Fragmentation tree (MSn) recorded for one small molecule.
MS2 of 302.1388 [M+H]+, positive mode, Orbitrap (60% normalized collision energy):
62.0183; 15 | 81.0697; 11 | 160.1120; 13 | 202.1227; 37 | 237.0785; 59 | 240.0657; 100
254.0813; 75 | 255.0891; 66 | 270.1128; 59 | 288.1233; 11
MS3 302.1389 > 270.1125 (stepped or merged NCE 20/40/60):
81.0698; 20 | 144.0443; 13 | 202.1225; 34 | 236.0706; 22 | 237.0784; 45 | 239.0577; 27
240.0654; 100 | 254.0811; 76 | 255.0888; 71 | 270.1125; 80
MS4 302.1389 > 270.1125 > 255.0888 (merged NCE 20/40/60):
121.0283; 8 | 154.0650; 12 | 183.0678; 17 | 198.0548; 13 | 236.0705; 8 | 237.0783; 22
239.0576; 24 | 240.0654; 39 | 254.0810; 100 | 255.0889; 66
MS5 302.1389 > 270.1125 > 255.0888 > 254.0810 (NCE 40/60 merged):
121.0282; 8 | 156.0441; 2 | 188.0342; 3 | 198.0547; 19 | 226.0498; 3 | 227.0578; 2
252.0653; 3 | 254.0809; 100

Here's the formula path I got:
C17H20NO4+ -(CH4O)-> C16H16NO3+ -(CH3)-> C15H13NO3+ -(H)-> C15H12NO3+
- Formula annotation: C17H19NO4
- Which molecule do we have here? methyl 6-tert-butyl-4-hydroxy-2-oxo-1-phenyl-1,2-dihydro-3-pyridinecarboxylate
- SMILES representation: COC(=O)c1c(O)cc(C(C)(C)C)n(-c2ccccc2)c1=O
